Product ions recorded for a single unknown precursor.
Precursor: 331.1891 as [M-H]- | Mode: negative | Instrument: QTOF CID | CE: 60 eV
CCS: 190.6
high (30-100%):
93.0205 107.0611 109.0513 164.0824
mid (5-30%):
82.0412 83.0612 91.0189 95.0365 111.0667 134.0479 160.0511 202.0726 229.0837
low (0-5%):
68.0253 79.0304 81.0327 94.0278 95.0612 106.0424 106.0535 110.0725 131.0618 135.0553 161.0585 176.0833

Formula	C16H24N6O2
Groups	amide; pyrazole
Smiles	CC1Cc2c(C(=O)N(C)Cc3nncn3C(C)C)n[nH]c2C(C)O1
